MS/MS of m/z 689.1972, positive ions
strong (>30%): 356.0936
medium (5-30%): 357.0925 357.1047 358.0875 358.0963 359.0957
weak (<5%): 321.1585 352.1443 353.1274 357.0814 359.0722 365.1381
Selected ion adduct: [2M+Na]+. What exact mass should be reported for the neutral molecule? 333.1044. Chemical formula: C17H17ClFN3O. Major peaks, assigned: 356.0936 C17H17ClFN3NaO+. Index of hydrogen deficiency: 10. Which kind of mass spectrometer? Bruker timsTOF Pro 2. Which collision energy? 20 eV. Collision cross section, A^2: 260.3.
